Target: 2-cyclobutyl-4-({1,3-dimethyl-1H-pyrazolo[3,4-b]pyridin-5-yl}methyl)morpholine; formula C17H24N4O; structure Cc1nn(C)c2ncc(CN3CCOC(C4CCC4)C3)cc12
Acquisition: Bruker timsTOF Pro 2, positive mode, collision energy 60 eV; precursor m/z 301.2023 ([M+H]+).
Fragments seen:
Intense [above 30% of base peak]: 160.0876 [C9H10N3+]
Moderate [5-30%]: 77.0397 [C6H5+]; 92.0503 [C6H6N+]; 106.0657 [C7H8N+]; 118.0538; 131.0617 [C8H7N2+]; 132.0683; 133.0765; 144.0561 [C8H6N3+]; 145.0639; 159.0801
Faint [below 5%]: 79.0551 [C6H7+]; 91.0422 [C6H5N+]; 104.0499; 116.0506
CCS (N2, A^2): 179.8
